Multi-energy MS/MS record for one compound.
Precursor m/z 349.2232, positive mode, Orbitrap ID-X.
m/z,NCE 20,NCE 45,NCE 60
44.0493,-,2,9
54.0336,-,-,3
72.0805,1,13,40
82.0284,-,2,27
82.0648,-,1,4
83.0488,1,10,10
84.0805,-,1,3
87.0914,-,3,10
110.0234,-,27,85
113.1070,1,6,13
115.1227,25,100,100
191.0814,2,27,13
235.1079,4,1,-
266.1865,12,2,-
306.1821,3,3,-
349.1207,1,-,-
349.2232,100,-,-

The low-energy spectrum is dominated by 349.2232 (C18H29N4O3+), the high-energy spectrum by 115.1227 (C6H15N2+).
What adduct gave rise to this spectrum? [M+H]+. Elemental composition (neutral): C18H28N4O3. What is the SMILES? CCN1CCN(C(=O)CC2CCN(C(=O)c3ocnc3C)CC2)CC1.
